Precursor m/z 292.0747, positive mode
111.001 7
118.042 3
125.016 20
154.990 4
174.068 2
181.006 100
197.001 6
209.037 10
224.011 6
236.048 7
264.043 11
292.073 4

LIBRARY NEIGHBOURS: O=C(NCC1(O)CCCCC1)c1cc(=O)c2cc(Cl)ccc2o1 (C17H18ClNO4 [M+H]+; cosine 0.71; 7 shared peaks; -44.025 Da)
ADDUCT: [M+H]+
NEUTRAL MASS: 291.0662
CANDIDATE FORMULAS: C8H20Cl2N3O2P (+1.4 ppm), C9H16ClF2NO5 (-3.7 ppm), C6H16ClFN5O3P (+3.8 ppm), C15H14ClNO3 (+4.1 ppm), C13H16ClF2NS (+4.9 ppm); 48 CHNOPSFCl formulas within 10 ppm
FORMULA: C15H14ClNO3
NEUTRAL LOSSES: C2H4 (ethylene) to 264.043
GROUPS: amide, benzene ring, aryl chloride
SMILES: O=C(NCC1CCC1)c1cc(=O)c2cc(Cl)ccc2o1
INSTRUMENT: Bruker timsTOF Pro 2
COLLISION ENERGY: 40 eV
